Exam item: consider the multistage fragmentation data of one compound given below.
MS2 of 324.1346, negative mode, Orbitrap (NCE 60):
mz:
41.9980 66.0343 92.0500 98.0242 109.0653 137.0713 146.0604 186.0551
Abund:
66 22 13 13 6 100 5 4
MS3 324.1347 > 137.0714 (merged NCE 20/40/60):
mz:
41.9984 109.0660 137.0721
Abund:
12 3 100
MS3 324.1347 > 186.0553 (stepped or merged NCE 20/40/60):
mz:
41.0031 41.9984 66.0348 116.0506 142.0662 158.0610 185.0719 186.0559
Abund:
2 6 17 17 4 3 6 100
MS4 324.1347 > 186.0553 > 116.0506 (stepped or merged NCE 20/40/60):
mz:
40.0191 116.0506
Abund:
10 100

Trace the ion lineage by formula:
C18H18N3O3- -(C11H9NO2)-> C7H9N2O-
C18H18N3O3- -(C7H10N2O)-> C11H8NO2- -(C3H2O2)-> C8H6N-
{"adduct": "[M-H]-", "formula": "C18H19N3O3", "smiles": "c12noc(NC(=O)C3CC(=O)N(c4ccccc4)C3)c1CCCC2"}
